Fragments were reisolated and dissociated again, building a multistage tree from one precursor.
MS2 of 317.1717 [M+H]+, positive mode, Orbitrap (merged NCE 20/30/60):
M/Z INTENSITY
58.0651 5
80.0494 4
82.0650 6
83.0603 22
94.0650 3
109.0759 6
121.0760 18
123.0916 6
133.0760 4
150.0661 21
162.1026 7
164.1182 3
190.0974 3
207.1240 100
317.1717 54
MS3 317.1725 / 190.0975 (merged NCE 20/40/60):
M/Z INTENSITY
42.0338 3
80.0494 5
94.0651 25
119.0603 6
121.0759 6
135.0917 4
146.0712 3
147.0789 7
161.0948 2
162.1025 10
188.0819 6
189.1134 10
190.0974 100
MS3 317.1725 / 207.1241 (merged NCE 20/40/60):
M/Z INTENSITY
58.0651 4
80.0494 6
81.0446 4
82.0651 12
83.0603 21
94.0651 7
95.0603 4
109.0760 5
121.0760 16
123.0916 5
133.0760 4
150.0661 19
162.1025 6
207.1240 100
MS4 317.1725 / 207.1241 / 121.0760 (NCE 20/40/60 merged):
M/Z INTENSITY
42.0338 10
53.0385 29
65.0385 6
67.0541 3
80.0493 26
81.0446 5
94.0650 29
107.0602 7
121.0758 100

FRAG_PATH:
C15H21N6O2+, minus C5H9N3O gives C10H12N3O+
C15H21N6O2+, minus C5H6N2O gives C10H15N4O+, minus C3H6N2O gives C7H9N2+
Formula	C15H20N6O2
Smiles	CN1CC(NC(=O)c2nc(C3CC3)no2)C(c2cncn2C)C1
